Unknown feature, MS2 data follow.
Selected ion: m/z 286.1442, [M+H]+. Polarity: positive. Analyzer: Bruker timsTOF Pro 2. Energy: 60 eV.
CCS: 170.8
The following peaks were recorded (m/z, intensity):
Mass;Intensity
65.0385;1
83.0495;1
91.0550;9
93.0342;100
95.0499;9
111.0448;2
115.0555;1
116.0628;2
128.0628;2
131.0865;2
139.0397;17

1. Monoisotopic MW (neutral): 285.1365
2. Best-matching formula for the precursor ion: C17H20NO3+
3. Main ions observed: 139.0397 C7H7O3+; 95.0499 C6H7O+; 93.0342 C6H5O+; 91.0550 C7H7+
4. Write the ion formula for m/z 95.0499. C6H7O+
5. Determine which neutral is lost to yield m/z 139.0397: C10H13N
6. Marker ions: 91.0550 = benzyl/tropylium
7. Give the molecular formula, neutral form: C17H19NO3
8. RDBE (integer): 9
9. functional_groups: carboxylic acid, tertiary amine, benzene ring, pyrrolidine, furan
10. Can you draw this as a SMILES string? CC(c1ccc(C(=O)O)o1)N1CCC(c2ccccc2)C1
